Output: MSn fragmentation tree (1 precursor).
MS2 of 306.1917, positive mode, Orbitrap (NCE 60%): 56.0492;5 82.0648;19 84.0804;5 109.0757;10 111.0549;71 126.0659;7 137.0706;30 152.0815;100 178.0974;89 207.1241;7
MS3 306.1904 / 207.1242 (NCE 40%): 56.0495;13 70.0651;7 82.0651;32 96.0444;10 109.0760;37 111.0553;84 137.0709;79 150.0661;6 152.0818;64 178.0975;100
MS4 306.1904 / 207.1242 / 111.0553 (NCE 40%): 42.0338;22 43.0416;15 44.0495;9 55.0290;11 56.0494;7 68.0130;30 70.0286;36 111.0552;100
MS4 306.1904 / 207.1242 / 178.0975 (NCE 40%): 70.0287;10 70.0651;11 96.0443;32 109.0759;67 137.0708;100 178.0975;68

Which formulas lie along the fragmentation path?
C15H24N5O2+, minus C5H9NO gives C10H15N4O+, minus C5H8N2 gives C5H7N2O+
C15H24N5O2+, minus C5H9NO gives C10H15N4O+, minus CH3N gives C9H12N3O+
ADDUCT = [M+H]+
FORMULA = C15H23N5O2
SMILES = COc1cc(N2CCN(CC(=O)N3CCCC3)CC2)ncn1
